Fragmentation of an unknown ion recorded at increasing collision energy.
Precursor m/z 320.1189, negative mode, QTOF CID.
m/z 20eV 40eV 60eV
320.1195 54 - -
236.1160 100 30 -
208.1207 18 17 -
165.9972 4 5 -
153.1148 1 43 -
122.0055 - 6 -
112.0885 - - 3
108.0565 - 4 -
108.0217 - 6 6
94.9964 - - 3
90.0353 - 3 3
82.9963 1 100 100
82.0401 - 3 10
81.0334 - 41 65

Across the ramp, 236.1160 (C10H14N5O2-) is the base peak at the low end and 82.9963 (C4H3S-) at the high end.
- Adduct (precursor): [M-H]-
- Label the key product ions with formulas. 236.1160 C10H14N5O2-; 208.1207 C9H14N5O-; 153.1148 C7H13N4-; 82.9963 C4H3S-
- State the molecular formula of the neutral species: C14H19N5O2S
- Best-matching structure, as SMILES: CN(C)CCn1ccc(NC(=O)CNC(=O)c2cccs2)n1
